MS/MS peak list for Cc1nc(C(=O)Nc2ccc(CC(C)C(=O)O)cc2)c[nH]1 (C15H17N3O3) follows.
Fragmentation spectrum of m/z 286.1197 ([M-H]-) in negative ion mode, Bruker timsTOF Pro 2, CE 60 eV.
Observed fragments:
[80.038:18.8 "C4H4N2-" / 81.047:100.0 "C4H5N2-" / 92.051:3.7 "C6H6N-" / 106.041:3.2 "C5H4N3-" / 108.033:6.9 "C5H4N2O-" / 124.052:4.0 "C5H6N3O-" / 132.082:3.2 "C9H10N-"]
